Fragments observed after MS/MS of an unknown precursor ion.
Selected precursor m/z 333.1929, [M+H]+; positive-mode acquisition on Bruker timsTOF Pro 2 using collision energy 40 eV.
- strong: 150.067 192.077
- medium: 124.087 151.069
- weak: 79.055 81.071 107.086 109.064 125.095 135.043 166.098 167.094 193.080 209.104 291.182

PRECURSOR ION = C17H25N4O3+
FRAGMENTS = 192.077 C9H10N3O2+, 167.094 C7H11N4O+, 150.067 C7H8N3O+, 135.043 C8H7O2+, 125.095 C8H13O+, 124.087 C6H10N3+, 109.064 C7H9O+
FORMULA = C17H24N4O3
GROUPS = amide, urea, pyridine
SMILES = CC(=O)N(C)c1ccc(NC(=O)NC2CCCC3OCCC23)cn1
